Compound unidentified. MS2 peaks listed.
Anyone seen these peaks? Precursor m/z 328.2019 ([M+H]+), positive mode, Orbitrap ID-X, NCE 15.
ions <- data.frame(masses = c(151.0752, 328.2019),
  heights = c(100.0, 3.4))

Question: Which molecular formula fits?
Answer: C19H25N3O2
Question: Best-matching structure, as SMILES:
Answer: c1(OC)cc(OC)ccc1CN1CCN(Cc2ccncc2)CC1
Question: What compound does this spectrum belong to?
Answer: 1-(2,4-dimethoxybenzyl)-4-(pyridin-4-ylmethyl)piperazine
